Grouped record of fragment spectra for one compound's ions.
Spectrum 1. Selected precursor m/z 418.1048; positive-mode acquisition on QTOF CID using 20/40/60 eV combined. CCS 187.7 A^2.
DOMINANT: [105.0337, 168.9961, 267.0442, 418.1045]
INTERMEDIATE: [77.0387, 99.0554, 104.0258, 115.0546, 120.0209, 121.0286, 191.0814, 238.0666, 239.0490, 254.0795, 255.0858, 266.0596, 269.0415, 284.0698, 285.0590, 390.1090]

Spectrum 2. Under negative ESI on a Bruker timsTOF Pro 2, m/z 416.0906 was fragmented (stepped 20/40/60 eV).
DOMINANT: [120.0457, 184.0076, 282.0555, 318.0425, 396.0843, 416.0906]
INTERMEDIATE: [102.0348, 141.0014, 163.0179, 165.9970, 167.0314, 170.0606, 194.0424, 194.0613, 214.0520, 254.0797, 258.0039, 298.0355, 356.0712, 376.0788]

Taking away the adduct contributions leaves 417.0975 from 418.1048 as [M+H]+; 417.0979 from 416.0906 as [M-H]-.
formula: C17H18F3N3O4S
fragments: from the [M+H]+ precursor, 390.1090 C16H19F3N3O3S+, 266.0596 C11H12N3O3S+, 105.0337 C7H5O+, 99.0554 C4H7N2O+, 77.0387 C6H5+
smiles: O=C(NC(CC#C)CC(F)(F)F)c1cccc(S(=O)(=O)N2CCNC(=O)C2)c1
